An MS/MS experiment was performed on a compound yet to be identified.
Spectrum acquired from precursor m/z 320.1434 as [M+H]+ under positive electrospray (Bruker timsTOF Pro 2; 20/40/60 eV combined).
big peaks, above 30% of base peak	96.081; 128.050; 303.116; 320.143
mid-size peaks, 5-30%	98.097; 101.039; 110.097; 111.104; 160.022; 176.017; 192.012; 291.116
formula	C16H21N3O2S
smiles	N1(S(=O)(=O)c2cccc3cccnc23)CCCC(C)C1CN
